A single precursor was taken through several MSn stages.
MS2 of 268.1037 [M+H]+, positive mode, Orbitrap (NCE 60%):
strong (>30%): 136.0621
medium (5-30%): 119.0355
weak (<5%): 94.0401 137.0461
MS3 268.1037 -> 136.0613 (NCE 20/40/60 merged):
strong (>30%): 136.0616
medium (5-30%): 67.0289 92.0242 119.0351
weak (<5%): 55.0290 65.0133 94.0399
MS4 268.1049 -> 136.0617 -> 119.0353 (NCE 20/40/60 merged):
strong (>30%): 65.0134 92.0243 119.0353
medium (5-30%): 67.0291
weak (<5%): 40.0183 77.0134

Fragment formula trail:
C10H14N5O4+ -(C5H8O4)-> C5H6N5+ -(H3N)-> C5H3N4+
So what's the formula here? C10H13N5O4
Based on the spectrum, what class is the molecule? Nucleosides, nucleotides, and analogues > Purine nucleosides
Annotation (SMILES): Nc1ncnc2c1ncn2C1OC(CO)C(O)C1O
Where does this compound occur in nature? Crocus sativus, Ophiocordyceps sinensis, Panax ginseng and 57 more
